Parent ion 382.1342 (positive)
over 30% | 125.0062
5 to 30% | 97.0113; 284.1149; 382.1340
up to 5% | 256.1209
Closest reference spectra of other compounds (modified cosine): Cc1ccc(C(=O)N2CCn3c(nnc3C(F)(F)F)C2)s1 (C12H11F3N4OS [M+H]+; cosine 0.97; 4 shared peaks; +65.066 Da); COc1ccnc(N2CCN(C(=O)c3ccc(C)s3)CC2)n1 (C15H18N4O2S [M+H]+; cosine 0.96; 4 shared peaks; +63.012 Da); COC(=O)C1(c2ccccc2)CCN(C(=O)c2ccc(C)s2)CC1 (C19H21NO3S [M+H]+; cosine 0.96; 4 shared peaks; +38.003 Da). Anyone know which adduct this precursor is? [M+H]+. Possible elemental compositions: C16H26ClFNO4P (-0.7 ppm), C19H19N5O2S (+2.6 ppm), C9H23ClF2N7O3P (+3.3 ppm), C17H21FN3O4P (+4.1 ppm), C18H23NO6S (+6.1 ppm); 117 CHNOPSFCl formulas within 10 ppm. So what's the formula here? C19H19N5O2S. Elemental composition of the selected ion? C19H20N5O2S+. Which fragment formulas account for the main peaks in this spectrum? 284.1149 C14H14N5O2+; 125.0062 C6H5OS+; 97.0113 C5H5S+. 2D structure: Cc1csc(C(=O)N2CC3CCCC3(c3nc(-c4cnccn4)no3)C2)c1. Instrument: Bruker timsTOF Pro 2. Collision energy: 20/40/60 eV combined. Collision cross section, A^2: 186.8.
